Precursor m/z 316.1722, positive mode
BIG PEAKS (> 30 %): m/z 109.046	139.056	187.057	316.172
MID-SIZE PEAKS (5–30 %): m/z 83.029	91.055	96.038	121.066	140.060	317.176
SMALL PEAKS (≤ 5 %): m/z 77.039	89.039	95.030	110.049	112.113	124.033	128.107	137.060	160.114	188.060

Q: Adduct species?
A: [M+H]+
Q: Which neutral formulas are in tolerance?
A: C16H23F2NO3 (+1.0 ppm), C13H28Cl2FN3 (+1.6 ppm), C11H26FN3O4S (+6.7 ppm); 25 CHNOPSFCl formulas within 10 ppm
Q: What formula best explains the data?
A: C16H23F2NO3
Q: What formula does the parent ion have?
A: C16H24F2NO3+
Q: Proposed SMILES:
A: C1N(Cc2cc(OC)ccc2OC(F)F)CCCC1(C)CO
Q: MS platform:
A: Bruker timsTOF Pro 2
Q: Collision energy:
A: stepped 20/40/60 eV
Q: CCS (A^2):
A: 167.6
